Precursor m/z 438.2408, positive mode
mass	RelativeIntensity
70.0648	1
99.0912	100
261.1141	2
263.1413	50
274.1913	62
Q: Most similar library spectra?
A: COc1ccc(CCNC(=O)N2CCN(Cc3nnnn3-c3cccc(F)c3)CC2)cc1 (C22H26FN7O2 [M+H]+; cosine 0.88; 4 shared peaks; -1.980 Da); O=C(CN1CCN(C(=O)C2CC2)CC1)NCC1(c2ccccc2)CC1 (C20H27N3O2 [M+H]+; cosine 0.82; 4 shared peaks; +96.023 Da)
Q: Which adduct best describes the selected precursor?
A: [M+H]+
Q: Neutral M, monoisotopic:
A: 437.2339
Q: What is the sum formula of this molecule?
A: C23H28FN7O
Q: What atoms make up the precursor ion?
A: C23H29FN7O+
Q: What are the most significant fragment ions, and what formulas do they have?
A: 274.1913 C16H24N3O+, 263.1413 C12H16FN6+, 99.0912 C5H11N2+
Q: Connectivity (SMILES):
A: CC(C)(C)c1ccc(NC(=O)N2CCN(Cc3nnnn3-c3ccc(F)cc3)CC2)cc1
Q: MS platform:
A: Orbitrap ID-X
Q: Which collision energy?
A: NCE 20
